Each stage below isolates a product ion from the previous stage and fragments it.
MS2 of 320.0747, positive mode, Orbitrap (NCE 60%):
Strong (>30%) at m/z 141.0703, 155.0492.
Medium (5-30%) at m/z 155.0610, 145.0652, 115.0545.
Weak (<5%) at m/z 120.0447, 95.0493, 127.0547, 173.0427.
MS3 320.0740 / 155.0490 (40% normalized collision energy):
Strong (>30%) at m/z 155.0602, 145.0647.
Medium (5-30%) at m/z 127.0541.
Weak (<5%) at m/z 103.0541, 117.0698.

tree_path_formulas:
C19H14NO2S+, minus C8H7NOS gives C11H7O+
ADDUCT	[M+H]+
FORMULA	C19H13NO2S
SMILES	O=C(CSc1nc2ccccc2o1)c1ccc2ccccc2c1
NAME	2-[(Benzoxazole-2-ylthio)acetyl]naphthalene
